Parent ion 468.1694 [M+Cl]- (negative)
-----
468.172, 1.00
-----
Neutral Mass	433.2002
Formula	C25H27N3O4
Instrument	Orbitrap ID-X
Collision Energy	NCE 15/20/60 merged
